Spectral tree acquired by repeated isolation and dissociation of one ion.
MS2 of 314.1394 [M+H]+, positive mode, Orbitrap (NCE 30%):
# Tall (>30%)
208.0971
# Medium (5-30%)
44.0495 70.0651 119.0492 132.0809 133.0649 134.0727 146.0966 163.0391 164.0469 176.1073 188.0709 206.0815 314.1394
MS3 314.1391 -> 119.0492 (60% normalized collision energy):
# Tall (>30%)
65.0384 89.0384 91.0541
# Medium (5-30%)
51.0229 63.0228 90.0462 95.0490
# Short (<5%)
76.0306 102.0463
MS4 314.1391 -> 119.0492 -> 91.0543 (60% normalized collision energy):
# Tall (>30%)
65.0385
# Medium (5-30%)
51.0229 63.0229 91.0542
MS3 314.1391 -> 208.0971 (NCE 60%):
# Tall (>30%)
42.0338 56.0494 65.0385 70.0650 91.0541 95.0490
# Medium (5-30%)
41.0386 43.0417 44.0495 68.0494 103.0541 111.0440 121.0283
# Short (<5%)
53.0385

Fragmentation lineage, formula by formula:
C18H20NO4+ -(C10H13NO3)-> C8H7O+ -(CO)-> C7H7+
C18H20NO4+ -(C7H6O)-> C11H14NO3+
1. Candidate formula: C18H19NO4
2. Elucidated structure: c1cccc2c1OCCN(CCOc1cccc(C(=O)O)c1)C2
